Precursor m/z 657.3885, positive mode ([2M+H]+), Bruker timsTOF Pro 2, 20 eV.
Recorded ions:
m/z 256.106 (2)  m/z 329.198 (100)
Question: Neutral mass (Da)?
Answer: 328.1899
Question: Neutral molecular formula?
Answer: C18H24N4O2
Question: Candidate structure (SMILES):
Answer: CCC(C)NC(=O)c1ccc(NCc2nnc(C3CC3)o2)c(C)c1
Question: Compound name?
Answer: N-(butan-2-yl)-4-{[(5-cyclopropyl-1,3,4-oxadiazol-2-yl)methyl]amino}-3-methylbenzamide
